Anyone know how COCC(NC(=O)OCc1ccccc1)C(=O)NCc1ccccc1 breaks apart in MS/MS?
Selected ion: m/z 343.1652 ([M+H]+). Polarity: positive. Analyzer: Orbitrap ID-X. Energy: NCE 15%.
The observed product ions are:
91.0542 999
299.1757 651
164.1071 320
181.1013 198
198.1278 127
267.1493 48
74.0600 45
106.0651 27
